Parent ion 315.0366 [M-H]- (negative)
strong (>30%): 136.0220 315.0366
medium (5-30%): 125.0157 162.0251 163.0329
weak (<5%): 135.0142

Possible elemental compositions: C9H12F4N4S2 (-0.2 ppm), C16H13ClN2OS (+0.5 ppm), C11H8ClF3N6 (-3.9 ppm); 38 CHNOPSFCl formulas within 5 ppm. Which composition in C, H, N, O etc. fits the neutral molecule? C16H13ClN2OS. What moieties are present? amide; nitrile; benzene ring; thiophene; aryl chloride. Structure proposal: N#Cc1c(NC(=O)Cc2ccc(Cl)cc2)sc2c1CCC2. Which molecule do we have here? 2-(4-chlorophenyl)-N-(3-cyano-5,6-dihydro-4H-cyclopenta[b]thiophen-2-yl)acetamide. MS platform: Orbitrap ID-X. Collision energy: merged NCE 20/45/60.
